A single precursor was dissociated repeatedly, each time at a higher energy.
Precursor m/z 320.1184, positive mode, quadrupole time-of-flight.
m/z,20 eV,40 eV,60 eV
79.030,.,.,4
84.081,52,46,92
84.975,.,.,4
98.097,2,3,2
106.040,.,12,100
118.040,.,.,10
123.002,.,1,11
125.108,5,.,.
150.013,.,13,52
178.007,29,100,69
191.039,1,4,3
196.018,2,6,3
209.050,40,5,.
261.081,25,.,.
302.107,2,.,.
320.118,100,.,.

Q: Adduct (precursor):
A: [M+H]+
Q: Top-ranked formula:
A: C14H17N5O2S
Q: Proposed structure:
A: CN(C(=O)c1csc(-c2cn[nH]c2)n1)C1CCCCNC1=O
